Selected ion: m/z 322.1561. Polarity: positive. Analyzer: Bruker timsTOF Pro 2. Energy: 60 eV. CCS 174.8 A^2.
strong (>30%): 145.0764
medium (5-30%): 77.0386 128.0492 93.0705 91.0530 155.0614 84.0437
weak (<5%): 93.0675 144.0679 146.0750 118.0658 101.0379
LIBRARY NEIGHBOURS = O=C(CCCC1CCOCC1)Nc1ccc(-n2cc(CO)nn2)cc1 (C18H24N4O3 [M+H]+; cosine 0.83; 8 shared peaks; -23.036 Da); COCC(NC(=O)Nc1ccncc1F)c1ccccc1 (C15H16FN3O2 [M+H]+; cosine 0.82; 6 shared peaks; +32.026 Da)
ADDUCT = [M+H]+
NEUTRAL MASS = 321.1477
CANDIDATE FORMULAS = C14H22F3N3S (+0.5 ppm), C19H19N3O2 (+3.4 ppm), C14H25FNO4P (-5.3 ppm), C11H23N5O4S (+5.4 ppm), C15H25ClFNO3 (-5.8 ppm); 33 CHNOPSFCl formulas within 10 ppm
FORMULA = C19H19N3O2
FRAGMENTS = 145.0764 C9H9N2+; 128.0492 C9H6N+; 93.0705 C7H9+; 91.0530 C7H7+; 77.0386 C6H5+
SMILES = O=C(CNC(=O)C1CC2C=CC1C2)Nc1cccc2cccnc12
